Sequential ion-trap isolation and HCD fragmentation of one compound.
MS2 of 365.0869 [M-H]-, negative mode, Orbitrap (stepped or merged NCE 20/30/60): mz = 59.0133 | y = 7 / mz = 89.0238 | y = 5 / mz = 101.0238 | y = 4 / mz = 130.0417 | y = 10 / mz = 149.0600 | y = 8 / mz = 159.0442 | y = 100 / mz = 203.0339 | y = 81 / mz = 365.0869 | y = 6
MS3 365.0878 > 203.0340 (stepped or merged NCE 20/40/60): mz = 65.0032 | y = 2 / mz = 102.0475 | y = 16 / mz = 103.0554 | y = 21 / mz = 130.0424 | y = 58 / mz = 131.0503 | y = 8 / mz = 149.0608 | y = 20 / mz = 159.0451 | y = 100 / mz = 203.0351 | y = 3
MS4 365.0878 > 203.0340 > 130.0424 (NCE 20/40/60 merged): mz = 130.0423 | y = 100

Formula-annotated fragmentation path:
C17H17O9- -(C6H10O5)-> C11H7O4- -(C2HO3)-> C9H6O-
{"formula": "C17H18O9", "class": "Organooxygen compounds", "smiles": "O=C(O)C=Cc1cc2ccoc2cc1OC1OC(CO)C(O)C(O)C1O", "name": "Psoralenoside", "main_family": "Fabaceae"}
